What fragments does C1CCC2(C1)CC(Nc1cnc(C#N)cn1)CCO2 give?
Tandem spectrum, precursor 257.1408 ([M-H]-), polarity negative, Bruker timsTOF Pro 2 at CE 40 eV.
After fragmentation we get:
> 30 % | 118.041, 119.037, 145.052, 257.142
5–30 % | 92.026, 117.021
≤ 5 % | 65.015, 176.072
